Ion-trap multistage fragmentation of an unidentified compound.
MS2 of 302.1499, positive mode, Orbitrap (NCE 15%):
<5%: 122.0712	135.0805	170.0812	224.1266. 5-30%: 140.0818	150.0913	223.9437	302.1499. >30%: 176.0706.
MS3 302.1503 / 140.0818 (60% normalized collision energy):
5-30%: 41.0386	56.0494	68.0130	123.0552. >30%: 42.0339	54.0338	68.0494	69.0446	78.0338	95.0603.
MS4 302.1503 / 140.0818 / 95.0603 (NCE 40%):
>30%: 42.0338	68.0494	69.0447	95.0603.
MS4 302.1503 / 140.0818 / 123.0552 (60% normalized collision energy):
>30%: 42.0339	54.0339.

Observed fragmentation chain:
C16H20N3O3+, minus C10H10O2 gives C6H10N3O+, minus CH3NO gives C5H7N2+
C16H20N3O3+, minus C10H10O2 gives C6H10N3O+, minus H3N gives C6H7N2O+
- Which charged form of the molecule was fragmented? [M+H]+
- Determine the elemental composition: C16H19N3O3
- Can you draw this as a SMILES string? CCc1onc(C)c1NC(=O)N1CCc2ccc(O)cc2C1
